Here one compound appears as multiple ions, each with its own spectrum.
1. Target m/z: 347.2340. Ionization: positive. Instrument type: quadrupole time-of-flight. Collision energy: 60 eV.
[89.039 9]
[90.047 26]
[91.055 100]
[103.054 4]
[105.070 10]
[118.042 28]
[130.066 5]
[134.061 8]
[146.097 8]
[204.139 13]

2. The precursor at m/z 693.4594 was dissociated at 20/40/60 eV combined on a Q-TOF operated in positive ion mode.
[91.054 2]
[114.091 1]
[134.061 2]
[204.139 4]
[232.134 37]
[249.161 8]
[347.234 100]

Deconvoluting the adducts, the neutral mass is 346.2267 from 347.2340 as [M+H]+; 346.2261 from 693.4594 as [2M+H]+.
- From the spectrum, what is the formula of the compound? C20H30N2O3
- Annotate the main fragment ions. from the [M+H]+ precursor, 204.139 C13H18NO+; 118.042 C8H6O+; 91.055 C7H7+; 90.047 C7H6+; 89.039 C7H5+
- Putative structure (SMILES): CC1CN(C(=O)c2ccc(CNC3CCOCC3C)cc2)CC(C)O1
- Which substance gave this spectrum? N-{[4-(2,6-dimethylmorpholine-4-carbonyl)phenyl]methyl}-3-methyloxan-4-amine
